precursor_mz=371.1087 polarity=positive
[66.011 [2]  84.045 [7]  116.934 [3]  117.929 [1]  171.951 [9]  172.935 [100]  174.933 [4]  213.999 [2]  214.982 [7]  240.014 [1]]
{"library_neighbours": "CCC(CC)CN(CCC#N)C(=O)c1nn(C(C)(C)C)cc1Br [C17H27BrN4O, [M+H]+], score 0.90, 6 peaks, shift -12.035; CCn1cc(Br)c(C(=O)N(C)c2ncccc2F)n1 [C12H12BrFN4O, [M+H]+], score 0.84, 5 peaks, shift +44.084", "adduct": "[M+H]+", "formula": "C15H23BrN4O2", "fragments": "172.935 C4H2BrN2O+, 171.951 C4H3BrN3+, 84.045 C4H6NO+", "groups": "amide, lactam, pyrazole, aryl bromide", "smiles": "CC(C)n1cc(Br)c(C(=O)NC2CCN(C(C)(C)C)C2=O)n1", "instrument": "Bruker timsTOF Pro 2", "collision_energy": "60 eV", "ccs": "185.3"}
